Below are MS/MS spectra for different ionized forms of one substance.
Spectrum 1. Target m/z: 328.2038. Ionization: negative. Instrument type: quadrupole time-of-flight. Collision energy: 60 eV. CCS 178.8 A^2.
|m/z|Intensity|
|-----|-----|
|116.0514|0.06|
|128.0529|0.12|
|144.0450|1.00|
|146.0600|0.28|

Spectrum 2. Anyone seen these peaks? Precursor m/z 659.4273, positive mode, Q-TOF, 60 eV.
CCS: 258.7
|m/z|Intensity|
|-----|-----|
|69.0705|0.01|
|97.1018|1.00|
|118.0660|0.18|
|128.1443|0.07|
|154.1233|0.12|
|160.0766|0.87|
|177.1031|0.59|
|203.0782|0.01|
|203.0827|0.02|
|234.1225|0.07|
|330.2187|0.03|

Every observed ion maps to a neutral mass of 329.2111 from 328.2038 as [M-H]-, 329.2100 from 659.4273 as [2M+H]+.
{"formula": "C19H27N3O2", "fragments": "from the [M-H]- precursor, 144.0450 C9H6NO-, 128.0529 C9H6N-, 116.0514 C8H6N-", "smiles": "CN(C(=O)NCC1CC(=O)Nc2ccccc21)C1CCCCCC1"}
